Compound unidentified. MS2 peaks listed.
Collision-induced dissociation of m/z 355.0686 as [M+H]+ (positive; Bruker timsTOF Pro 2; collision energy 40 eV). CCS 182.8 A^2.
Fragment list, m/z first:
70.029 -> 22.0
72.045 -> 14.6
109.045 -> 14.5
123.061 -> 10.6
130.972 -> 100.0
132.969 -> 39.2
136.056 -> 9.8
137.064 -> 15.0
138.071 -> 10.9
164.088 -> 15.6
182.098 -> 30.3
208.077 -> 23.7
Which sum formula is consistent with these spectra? C16H16ClFN2O2S
Canonical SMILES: C1C(c2ccc(F)cc2)OCCN1C(=O)NCc1ccc(Cl)s1
